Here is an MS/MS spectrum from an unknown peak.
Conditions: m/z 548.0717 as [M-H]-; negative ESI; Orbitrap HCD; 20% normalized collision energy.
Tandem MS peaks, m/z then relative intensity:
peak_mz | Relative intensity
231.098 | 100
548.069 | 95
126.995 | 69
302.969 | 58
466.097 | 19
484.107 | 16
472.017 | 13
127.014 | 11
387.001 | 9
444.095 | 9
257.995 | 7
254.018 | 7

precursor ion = C21H21ClF2N3O8S-
fragments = 126.995 C6H4ClO-
formula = C21H22ClF2N3O8S
rdbe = 11
groups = amide; methoxy; sulfonamide; carbamate; benzene ring; piperazine; aryl fluoride
smiles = COCCOC(=O)N1CCN(S(=O)(=O)c2cc(F)c(Oc3ccc(Cl)cc3)c(F)c2)C(C(=O)NO)C1
